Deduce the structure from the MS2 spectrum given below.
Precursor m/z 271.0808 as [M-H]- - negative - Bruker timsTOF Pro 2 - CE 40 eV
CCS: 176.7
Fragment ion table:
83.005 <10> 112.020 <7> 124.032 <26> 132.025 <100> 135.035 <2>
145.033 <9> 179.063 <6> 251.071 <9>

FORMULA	C11H11F3N4O
SMILES	COc1ccc(F)cc1CNc1nnc(C(F)F)[nH]1
NAME	5-(difluoromethyl)-N-[(5-fluoro-2-methoxyphenyl)methyl]-4H-1,2,4-triazol-3-amine
